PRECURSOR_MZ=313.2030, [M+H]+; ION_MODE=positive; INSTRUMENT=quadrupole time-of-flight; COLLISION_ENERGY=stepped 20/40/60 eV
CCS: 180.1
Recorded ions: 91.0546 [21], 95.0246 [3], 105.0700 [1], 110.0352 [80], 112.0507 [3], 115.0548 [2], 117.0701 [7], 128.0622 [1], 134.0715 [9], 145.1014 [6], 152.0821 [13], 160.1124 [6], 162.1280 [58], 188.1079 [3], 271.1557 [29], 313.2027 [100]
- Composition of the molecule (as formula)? C18H24N4O
- What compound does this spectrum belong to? 4-(3-phenylpiperidine-1-carbonyl)-1-(propan-2-yl)-1H-pyrazol-5-amine
- Elucidated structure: CC(C)n1ncc(C(=O)N2CCCC(c3ccccc3)C2)c1N
